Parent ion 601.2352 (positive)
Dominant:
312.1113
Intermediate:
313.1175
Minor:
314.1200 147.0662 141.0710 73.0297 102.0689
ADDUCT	[2M+Na]+
NEUTRAL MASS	289.1227
FORMULA	C15H16FN3O2
GROUPS	amide, alcohol, benzene ring, pyrrolidine, pyrazole, aryl fluoride
NAME	1-[1-(3-fluorophenyl)-1H-pyrazole-3-carbonyl]-5-methylpyrrolidin-3-ol
SMILES	n1c(C(=O)N2CC(O)CC2C)ccn1-c1cccc(F)c1
INSTRUMENT	Bruker timsTOF Pro 2
COLLISION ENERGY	60 eV
CCS	234.6
